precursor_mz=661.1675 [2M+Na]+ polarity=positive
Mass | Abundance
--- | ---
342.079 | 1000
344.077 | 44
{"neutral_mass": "319.0888", "formula": "C16H15ClFN3O", "precursor_ion": "C32H30Cl2F2N6NaO2+", "instrument": "Bruker timsTOF Pro 2", "collision_energy": "20 eV", "ccs": "253.7"}
